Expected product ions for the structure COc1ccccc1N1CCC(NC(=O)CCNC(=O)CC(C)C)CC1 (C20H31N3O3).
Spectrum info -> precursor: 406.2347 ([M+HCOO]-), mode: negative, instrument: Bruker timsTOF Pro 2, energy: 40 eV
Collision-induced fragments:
+, <5%: 361.230
++, 5-30%: 100.077 [C5H10NO-], 112.077 [C6H10NO-]
+++, >30%: 247.146 [C14H19N2O2-], 259.146 [C15H19N2O2-], 276.172 [C15H22N3O2-], 360.232 [C20H30N3O3-]
Collision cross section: 202.9
